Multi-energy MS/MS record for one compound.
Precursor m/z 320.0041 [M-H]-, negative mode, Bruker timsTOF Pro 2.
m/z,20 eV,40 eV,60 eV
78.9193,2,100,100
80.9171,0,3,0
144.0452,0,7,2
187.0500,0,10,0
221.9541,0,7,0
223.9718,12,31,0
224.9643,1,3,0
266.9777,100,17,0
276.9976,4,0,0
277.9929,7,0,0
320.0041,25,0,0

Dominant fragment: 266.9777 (C10H8BrN2O2-) at low energy, 78.9193 (Br-) at high energy.
formula	C13H12BrN3O2
smiles	Brc1cccc(C2CC(=O)N(CCC#N)C(=O)N2)c1
